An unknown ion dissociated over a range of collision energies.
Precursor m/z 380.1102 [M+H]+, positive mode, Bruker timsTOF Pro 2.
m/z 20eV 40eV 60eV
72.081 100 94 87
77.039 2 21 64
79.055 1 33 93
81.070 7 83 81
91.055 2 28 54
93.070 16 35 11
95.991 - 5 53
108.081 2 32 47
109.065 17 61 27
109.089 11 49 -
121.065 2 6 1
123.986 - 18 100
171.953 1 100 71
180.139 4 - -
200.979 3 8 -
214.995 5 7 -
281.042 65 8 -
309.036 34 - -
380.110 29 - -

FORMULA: C17H21N3O3S2
SMILES: CN(C(=O)C1CC12CCN(S(=O)(=O)c1ccc(C#N)s1)CC2)C1CC1
NAME: 6-[(5-cyanothiophen-2-yl)sulfonyl]-N-cyclopropyl-N-methyl-6-azaspiro[2.5]octane-1-carboxamide
